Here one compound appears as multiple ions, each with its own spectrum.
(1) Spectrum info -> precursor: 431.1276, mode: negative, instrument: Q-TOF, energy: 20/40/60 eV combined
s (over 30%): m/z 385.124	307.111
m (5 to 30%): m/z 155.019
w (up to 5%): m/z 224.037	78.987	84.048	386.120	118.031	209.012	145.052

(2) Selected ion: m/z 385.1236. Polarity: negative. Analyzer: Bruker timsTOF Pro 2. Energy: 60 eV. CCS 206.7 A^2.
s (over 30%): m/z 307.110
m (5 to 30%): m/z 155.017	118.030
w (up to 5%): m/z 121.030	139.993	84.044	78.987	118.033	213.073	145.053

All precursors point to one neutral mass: 386.1294 from 431.1276 as [M+HCOO]-; 386.1309 from 385.1236 as [M-H]-.
1. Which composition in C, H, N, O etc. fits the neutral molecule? C20H22N2O4S
2. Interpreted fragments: from the [M-H]- precursor, 155.017 C7H7O2S-; 139.993 C6H4O2S-; 118.030 C7H4NO-; 84.044 C4H6NO-; 78.987 CH3O2S-
3. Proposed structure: CC(NC(=O)c1cccc(N2CCCC2=O)c1)c1ccc(S(C)(=O)=O)cc1
